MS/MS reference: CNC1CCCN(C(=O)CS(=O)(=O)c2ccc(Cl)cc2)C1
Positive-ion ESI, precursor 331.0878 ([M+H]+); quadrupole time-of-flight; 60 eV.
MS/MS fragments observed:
|m/e|Height|Annotation|
|:-:|:-:|:-:|
|111.0002|100|C6H4Cl+|
|84.0815|71|C5H10N+|
|82.0657|15|C5H8N+|
|83.0732|11|C5H9N+|
|110.0603|10|C6H8NO+|
|174.9623|8|C6H4ClO2S+|
|75.0236|8|C6H3+|
|139.0064|7||
Ion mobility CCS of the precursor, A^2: 170.8
